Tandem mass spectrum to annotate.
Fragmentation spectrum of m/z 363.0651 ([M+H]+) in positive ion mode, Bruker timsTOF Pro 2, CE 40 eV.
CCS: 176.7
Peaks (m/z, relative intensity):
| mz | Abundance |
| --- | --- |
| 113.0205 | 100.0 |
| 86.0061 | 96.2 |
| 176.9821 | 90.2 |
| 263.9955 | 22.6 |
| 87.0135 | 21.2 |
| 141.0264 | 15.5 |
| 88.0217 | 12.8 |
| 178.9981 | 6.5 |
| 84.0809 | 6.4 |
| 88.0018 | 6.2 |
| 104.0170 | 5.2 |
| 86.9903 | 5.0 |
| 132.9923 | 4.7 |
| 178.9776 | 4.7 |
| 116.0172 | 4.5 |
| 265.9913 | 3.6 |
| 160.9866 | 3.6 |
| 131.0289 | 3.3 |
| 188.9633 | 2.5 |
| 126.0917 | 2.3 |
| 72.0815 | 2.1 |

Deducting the [M+H]+ adduct from the precursor gives 363.0651 - 1.0073 = 362.0578 Da.
Q: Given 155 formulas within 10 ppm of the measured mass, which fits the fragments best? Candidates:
C12H10F4N6OS +1.5 ppm, 99%
C16H14N2O6S +1.6 ppm, 99%
C14H16F2N2O3S2 +2.2 ppm, 99%
Fragment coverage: C14H16F2N2O3S2 equals C16H14N2O6S. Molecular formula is C14H16F2N2O3S2 (+2.2 ppm, RDBE 7).
Fragment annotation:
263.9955 C9H8F2NO2S2+, loss of C5H9NO
176.9821 C6H3F2O2S+, loss of C8H14N2OS
104.0170 C3H6NOS+, loss of C11H11F2NO2S
88.0217 C3H6NS+, loss of C11H11F2NO3S
87.0135 C3H5NS+, loss of C11H12F2NO3S
86.0061 C3H4NS+, loss of C11H13F2NO3S
84.0809 C5H10N+, loss of C9H7F2NO3S2
Final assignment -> N-(cyclopropylmethyl)-3-(3,5-difluorobenzenesulfonyl)-1,3-thiazolidine-4-carboxamide, C14H16F2N2O3S2, O=C(NCC1CC1)C1CSCN1S(=O)(=O)c1cc(F)cc(F)c1
